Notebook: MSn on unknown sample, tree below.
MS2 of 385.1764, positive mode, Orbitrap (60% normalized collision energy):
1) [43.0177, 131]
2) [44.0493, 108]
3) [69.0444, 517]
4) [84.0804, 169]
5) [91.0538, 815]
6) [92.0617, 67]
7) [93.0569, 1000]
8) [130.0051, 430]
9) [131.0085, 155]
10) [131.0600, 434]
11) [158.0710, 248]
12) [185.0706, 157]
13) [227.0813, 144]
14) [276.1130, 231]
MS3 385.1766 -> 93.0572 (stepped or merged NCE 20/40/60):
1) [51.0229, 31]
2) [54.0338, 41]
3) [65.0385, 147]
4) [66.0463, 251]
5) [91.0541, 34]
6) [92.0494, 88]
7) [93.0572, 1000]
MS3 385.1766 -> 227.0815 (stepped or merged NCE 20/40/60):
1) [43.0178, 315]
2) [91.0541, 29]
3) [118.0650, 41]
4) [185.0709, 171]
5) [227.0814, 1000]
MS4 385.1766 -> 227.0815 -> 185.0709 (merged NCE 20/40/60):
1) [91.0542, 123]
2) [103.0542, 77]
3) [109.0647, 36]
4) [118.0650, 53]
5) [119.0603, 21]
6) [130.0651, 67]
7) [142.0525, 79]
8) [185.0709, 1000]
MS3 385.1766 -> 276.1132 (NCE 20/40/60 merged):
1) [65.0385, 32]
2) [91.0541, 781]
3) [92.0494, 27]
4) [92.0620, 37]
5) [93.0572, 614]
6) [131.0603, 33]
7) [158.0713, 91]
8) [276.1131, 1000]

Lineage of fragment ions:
C22H21N6O+ -(C16H14N5O)-> C6H7N+
Adduct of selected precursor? [M+H]+. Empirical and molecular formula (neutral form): C22H20N6O. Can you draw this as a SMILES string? Cc1nc(Nc2ccc(NC(=O)Cc3ccccc3)cc2)cc(-n2ccnc2)n1.
